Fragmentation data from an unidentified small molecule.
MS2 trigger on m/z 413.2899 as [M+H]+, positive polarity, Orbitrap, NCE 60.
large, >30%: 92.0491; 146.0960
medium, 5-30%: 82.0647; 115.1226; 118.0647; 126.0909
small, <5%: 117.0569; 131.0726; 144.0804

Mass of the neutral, [M+H]+ basis: 413.2899 - 1.0073 = 412.2826 Da
21 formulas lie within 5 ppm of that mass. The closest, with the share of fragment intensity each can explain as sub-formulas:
C17H33FN10O +0.8 ppm, 100%
C24H36N4O2 -2.9 ppm, 100%
C20H32N10 +3.6 ppm, 95%
Rather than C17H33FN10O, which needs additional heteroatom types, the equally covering C24H36N4O2 is selected (-2.9 ppm, RDBE 9).
How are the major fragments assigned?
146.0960 C10H12N+, loss of C14H25N3O2
126.0909 C7H12NO+, loss of C17H25N3O
118.0647 C8H8N+, loss of C16H29N3O2
115.1226 C6H15N2+, loss of C18H22N2O2
92.0491 C6H6N+, loss of C18H31N3O2
Fragment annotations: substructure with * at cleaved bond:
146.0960 *C1(c2cccnc2)CCCC1
115.1226 *N1CCN(CC)CC1
The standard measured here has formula C24H36N4O2 and structure CCN1CCN(C(=O)CC2CCN(C(=O)C3(c4cccnc4)CCCC3)CC2)CC1.
